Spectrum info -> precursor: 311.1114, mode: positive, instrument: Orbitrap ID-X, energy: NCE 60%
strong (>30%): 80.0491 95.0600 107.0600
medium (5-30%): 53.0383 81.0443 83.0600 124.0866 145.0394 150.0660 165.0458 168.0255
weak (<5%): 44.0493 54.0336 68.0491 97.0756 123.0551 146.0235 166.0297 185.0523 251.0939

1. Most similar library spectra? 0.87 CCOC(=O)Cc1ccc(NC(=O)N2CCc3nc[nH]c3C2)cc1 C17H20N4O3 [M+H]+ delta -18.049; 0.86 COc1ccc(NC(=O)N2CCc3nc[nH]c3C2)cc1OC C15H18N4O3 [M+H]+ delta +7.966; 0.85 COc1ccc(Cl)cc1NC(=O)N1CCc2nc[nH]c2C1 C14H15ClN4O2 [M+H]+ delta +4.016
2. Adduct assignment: [M+H]+
3. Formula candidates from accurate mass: C14H13F3N4O (-0.1 ppm), C12H18N6S2 (+2.2 ppm), C11H14F4N4O2 (-3.8 ppm), C7H10F4N10 (+4.9 ppm); 24 CHNOPSFCl formulas within 5 ppm
4. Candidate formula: C14H13F3N4O
5. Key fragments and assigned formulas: 107.0600 C6H7N2+; 95.0600 C5H7N2+; 80.0491 C5H6N+
6. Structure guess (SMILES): O=C(Nc1ccccc1C(F)(F)F)N1CCc2nc[nH]c2C1
7. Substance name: N-[2-(TRIFLUOROMETHYL)PHENYL]-1H,4H,5H,6H,7H-IMIDAZO[4,5-C]PYRIDINE-5-CARBOXAMIDE
